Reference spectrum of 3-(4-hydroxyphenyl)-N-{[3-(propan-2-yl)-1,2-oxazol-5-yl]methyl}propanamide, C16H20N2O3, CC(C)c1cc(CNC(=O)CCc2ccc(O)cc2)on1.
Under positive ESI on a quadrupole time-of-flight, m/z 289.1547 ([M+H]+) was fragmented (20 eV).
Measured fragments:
strong (>30%): 99.055 107.049
medium (5-30%): 72.044 121.065 124.076 141.103 149.060 289.155
weak (<5%): 247.107
